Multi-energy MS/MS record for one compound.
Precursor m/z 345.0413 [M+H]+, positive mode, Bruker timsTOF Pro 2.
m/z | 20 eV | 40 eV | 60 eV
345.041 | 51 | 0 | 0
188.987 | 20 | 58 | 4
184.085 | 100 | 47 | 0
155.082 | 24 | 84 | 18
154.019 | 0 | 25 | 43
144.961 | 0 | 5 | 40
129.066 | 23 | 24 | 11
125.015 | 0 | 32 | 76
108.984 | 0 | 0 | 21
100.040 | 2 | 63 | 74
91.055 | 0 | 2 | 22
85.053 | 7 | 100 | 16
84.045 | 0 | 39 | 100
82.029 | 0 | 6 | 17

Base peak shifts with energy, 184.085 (C8H12N2O3+) first, then 84.045 (C4H6NO+) at the top of the ramp.
FRAGMENTS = 188.987 C8H7Cl2O+, 184.085 C8H12N2O3+, 155.082 C7H11N2O2+, 144.961 C6H3Cl2+, 129.066 C5H9N2O2+, 125.015 C7H6Cl+, 108.984 C6H2Cl+, 100.040 C4H6NO2+
FORMULA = C14H14Cl2N2O4
SMILES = CC(Oc1ccc(Cl)cc1Cl)C(=O)N1CC2(CNC(=O)O2)C1
